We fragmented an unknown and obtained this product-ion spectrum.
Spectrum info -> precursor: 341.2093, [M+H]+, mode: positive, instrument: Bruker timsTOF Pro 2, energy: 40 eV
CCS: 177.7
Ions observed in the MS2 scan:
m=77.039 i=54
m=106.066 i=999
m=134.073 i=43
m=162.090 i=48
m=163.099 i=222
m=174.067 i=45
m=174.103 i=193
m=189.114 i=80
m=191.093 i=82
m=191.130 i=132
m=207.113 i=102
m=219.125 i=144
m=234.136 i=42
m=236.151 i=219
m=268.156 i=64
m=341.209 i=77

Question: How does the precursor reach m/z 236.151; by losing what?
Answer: C7H7N
Question: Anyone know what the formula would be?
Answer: C18H24N6O
Question: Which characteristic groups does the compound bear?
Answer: amide, secondary amine, aniline nitrogen, pyridine, pyrrolidine, pyrimidine
Question: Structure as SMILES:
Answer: c1(C)nc(C(N)=O)nc(N2CCC(NCc3ccc(C)nc3)C2)c1C
